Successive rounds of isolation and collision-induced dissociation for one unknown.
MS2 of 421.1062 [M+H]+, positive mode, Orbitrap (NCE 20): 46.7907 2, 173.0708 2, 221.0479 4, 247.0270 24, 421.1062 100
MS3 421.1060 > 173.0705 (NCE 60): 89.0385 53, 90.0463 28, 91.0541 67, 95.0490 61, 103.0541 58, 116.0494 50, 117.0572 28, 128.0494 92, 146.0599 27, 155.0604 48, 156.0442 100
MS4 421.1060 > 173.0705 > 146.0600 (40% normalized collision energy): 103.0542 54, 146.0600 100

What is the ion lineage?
C22H18ClN4O3+ -(C12H9ClN2O2)-> C10H9N2O+ -(CHN)-> C9H8NO+
1. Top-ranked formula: C22H17ClN4O3
2. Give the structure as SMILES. Cn1nc(CC(=O)Nc2ccc(Oc3ccncc3)c(Cl)c2)c2ccccc2c1=O
